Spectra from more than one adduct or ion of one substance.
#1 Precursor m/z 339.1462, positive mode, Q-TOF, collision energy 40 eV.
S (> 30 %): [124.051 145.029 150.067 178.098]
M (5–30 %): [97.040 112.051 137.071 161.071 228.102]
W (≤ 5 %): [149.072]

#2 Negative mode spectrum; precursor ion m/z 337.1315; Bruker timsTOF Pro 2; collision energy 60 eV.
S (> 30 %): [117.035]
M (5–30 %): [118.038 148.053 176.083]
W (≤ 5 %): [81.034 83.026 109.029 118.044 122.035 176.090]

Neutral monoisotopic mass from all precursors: 338.1389 from 339.1462 as [M+H]+; 338.1388 from 337.1315 as [M-H]-.
Which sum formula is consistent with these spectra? C18H18N4O3. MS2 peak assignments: from the [M-H]- precursor, 176.083 C9H10N3O-, 148.053 C7H6N3O-, 122.035 C5H4N3O-, 117.035 C8H5O-. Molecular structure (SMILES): C1C(NC(=O)c2cc3ccccc3o2)CCCN1c1ncc[nH]c1=O.
